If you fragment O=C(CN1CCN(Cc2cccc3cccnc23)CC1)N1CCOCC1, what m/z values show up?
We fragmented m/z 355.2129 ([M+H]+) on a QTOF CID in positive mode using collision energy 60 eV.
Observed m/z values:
83.061 (4, C4H7N2+), 97.076 (7, C5H9N2+), 98.084 (17, C5H10N2+), 115.055 (12), 116.051 (6), 141.058 (11, C10H7N+), 142.066 (100, C10H8N+)
